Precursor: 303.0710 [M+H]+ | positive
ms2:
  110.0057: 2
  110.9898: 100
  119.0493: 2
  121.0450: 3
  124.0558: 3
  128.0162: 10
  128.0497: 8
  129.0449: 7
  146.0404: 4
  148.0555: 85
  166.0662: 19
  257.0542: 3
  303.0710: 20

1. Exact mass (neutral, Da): 302.0638
2. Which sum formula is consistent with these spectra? C14H11FN4OS
3. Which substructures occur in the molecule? amide, benzene ring, thiophene, aryl fluoride
4. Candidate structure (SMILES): O=C(NCc1cn(-c2ccc(F)cc2)nn1)c1cccs1
5. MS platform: Orbitrap ID-X
6. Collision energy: stepped or merged NCE 20/30/60
